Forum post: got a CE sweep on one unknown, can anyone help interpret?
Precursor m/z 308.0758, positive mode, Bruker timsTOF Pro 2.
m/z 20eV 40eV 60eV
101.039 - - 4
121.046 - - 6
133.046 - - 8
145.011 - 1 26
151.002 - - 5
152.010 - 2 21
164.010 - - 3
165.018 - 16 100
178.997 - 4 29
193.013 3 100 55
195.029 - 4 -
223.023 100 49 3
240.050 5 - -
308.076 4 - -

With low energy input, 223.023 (C11H8FO2S+) is the prominent product ion; with high energy input, 165.018 (C9H6FS+) is.
{"adduct": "[M+H]+", "fragments": "223.023 C11H8FO2S+; 193.013 C10H6FOS+; 178.997 C9H4FOS+; 165.018 C9H6FS+; 152.010 C8H5FS+", "formula": "C15H14FNO3S", "smiles": "C1CC1C(=O)NCc1c(C(=O)OC)sc2cccc(F)c12", "name": "methyl 3-[(cyclopropylformamido)methyl]-4-fluoro-1-benzothiophene-2-carboxylate"}
